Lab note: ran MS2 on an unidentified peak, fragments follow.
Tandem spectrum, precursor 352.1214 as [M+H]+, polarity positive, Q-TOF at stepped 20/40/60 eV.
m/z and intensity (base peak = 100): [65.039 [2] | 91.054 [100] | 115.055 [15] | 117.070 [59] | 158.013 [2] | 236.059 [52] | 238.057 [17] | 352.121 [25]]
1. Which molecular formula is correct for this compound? C20H18ClN3O
2. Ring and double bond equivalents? 13
3. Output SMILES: O=c1c(Cl)c(NC2CCc3ccccc32)cnn1Cc1ccccc1
